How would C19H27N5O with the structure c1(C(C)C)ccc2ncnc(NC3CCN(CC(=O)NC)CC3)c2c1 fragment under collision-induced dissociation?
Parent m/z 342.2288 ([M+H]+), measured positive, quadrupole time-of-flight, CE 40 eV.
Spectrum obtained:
mz,intensity
96.081,100
188.119,49
101.071,29
155.118,25
84.081,18
153.103,18
124.076,12
342.229,7
240.149,6
94.066,6
Collision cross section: 182.5
